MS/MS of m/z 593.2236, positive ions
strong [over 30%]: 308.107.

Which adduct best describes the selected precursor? [2M+Na]+
Provide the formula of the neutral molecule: C14H17F2NO3
Parent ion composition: C28H34F4N2NaO6+
What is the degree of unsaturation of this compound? 6
Instrument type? Bruker timsTOF Pro 2
CE: 20 eV
CCS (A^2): 231.5
